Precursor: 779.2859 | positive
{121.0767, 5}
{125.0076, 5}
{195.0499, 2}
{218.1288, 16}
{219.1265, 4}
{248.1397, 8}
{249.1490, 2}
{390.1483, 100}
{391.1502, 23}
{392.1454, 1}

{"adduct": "[2M+H]+", "formula": "C19H23N3O4S", "fragments": "390.1483 C19H24N3O4S+, 248.1397 C13H18N3O2+, 218.1288 C12H16N3O+, 121.0767 C7H9N2+", "smiles": "O=C(NC1CCc2[nH]ncc2C1)C1(S(=O)(=O)c2ccccc2)CCOCC1", "instrument": "Bruker timsTOF Pro 2", "collision_energy": "20/40/60 eV combined"}
